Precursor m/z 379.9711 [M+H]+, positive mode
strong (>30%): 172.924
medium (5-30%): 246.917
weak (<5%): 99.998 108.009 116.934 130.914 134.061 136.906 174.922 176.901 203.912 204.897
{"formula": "C14H10BrN3O3S", "smiles": "COc1cccc(-c2nsc(NC(=O)c3ccoc3Br)n2)c1", "instrument": "Bruker timsTOF Pro 2", "collision_energy": "40 eV", "ccs": "175.4"}
